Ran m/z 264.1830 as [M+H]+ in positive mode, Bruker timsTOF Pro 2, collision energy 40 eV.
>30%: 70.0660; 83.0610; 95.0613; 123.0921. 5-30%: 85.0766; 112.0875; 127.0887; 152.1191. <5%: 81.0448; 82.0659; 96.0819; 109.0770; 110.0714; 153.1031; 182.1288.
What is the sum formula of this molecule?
C13H21N5O
Structural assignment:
c1nn(CC(C)NCc2noc(CCC)n2)cc1C
